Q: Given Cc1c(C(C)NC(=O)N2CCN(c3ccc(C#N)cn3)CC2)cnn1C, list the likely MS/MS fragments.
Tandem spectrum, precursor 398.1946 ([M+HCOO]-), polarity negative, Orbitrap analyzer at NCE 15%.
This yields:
44.9977	100
187.0983	23	C10H11N4-
352.1886	17	C18H22N7O-
